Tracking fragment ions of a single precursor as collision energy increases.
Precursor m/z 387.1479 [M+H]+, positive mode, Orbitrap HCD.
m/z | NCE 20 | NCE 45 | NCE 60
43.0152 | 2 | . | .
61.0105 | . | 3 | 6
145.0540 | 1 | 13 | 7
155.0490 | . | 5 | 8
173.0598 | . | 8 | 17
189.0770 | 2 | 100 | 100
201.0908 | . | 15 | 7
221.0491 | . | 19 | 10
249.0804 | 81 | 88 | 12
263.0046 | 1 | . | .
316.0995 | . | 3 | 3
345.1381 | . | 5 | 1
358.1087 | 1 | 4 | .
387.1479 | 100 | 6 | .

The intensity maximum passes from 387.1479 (C19H23N4O3S+) at low energy to 189.0770 (C9H9N4O+) at high energy.
Main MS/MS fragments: 249.0804 C11H13N4OS+, 221.0491 C9H9N4OS+, 201.0908 C13H13O2+, 189.0770 C9H9N4O+, 173.0598 C11H9O2+, 145.0540 C4H9N4S+. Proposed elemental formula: C19H22N4O3S. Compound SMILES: CCOc1cc(C2C3=C(CCCC3=O)Nc3nc(SCC)nn32)ccc1O.
